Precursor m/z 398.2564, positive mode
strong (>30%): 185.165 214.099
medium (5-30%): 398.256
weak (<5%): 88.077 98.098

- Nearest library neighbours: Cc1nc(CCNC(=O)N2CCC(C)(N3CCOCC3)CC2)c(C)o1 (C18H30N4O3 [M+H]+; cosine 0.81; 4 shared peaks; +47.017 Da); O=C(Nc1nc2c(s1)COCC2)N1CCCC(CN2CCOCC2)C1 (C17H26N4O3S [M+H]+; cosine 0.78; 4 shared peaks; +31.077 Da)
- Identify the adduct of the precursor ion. [M+H]+
- Formula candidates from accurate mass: C22H31N5O2 (+3.4 ppm), C19H35N5O2S (-5.1 ppm), C18H40ClN3O2S (-9.7 ppm); 37 CHNOPSFCl formulas within 10 ppm
- Formula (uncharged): C22H31N5O2
- Formula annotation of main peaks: 214.099 C12H12N3O+, 185.165 C10H21N2O+, 98.098 C6H12N+
- Proposed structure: CC1(N2CCOCC2)CCN(C(=O)NCc2nc3ccccc3n2C2CC2)CC1
- MS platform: Bruker timsTOF Pro 2
- Which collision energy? 20 eV
- Collision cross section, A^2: 205.0
